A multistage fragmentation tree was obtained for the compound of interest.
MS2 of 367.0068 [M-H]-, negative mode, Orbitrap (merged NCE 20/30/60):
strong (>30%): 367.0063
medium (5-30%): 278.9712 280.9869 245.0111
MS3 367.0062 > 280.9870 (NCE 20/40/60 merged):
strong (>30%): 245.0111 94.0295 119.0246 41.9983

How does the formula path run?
C16H13Cl2N2O2S- -(C4H6S)-> C12H7Cl2N2O2-
Q: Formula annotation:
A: C16H14Cl2N2O2S
Q: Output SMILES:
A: O=C(Nc1cccc(Cl)c1Cl)c1ccc(OC2CCSC2)nc1
